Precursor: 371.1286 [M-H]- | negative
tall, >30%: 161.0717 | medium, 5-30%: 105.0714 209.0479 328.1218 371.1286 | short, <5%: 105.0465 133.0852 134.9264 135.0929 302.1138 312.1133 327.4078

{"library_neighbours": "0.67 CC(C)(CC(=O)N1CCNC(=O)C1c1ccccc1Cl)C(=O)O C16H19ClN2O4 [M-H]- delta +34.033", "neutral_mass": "372.1353", "formula": "C19H21ClN4O2", "fragments": "328.1218 C18H19ClN3O-, 209.0479 C10H10ClN2O-, 161.0717 C9H9N2O-, 135.0929 C8H11N2-, 105.0465 C6H5N2-", "smiles": "O=C1NCCN(C(=O)Cc2n[nH]c3c2CCCC3)C1c1ccccc1Cl", "name": "3-(2-chlorophenyl)-4-[2-(4,5,6,7-tetrahydro-1H-indazol-3-yl)acetyl]piperazin-2-one", "instrument": "Bruker timsTOF Pro 2", "collision_energy": "20/40/60 eV combined", "ccs": "194.0"}
